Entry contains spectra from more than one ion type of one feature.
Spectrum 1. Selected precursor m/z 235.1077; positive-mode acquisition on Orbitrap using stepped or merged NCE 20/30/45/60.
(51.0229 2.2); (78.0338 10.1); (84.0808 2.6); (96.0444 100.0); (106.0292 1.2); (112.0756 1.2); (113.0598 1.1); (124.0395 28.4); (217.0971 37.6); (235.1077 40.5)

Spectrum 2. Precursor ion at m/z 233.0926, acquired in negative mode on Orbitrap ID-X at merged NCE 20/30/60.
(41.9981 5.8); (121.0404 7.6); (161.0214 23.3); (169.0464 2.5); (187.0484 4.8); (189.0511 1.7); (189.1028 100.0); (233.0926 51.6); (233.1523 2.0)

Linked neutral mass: 234.1004 from 235.1077 as [M+H]+, 234.0999 from 233.0926 as [M-H]-
Molecular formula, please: C12H14N2O3
Assign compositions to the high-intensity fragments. from the [M+H]+ precursor, 217.0971 C12H13N2O2+, 124.0395 C6H6NO2+, 96.0444 C5H6NO+, 78.0338 C5H4N+
Q: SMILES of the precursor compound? O=C(O)C1CCCN(C(=O)c2ccccn2)C1
